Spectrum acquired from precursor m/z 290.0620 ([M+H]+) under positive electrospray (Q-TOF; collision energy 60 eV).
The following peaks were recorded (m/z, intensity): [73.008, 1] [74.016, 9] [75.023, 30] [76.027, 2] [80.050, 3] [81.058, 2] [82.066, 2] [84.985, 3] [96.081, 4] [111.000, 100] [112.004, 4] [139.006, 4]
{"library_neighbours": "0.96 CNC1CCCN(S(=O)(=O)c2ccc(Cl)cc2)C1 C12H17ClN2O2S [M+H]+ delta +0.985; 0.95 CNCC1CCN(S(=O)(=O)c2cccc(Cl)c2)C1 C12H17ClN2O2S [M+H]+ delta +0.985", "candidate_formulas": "C15H9F2NO3 (-1.1 ppm), C12H16ClNO3S (+2.7 ppm), C8H14F3N3OS2 (+5.8 ppm), C10H13ClFN5S (-5.9 ppm); 50 CHNOPSFCl formulas within 10 ppm", "formula": "C12H16ClNO3S", "fragments": "111.000 C6H4Cl+, 96.081 C6H10N+, 75.023 C6H3+, 74.016 C6H2+", "groups": "alcohol; sulfonamide; benzene ring; pyrrolidine; aryl chloride", "smiles": "CC1CN(S(=O)(=O)c2ccc(Cl)cc2)CC1CO"}
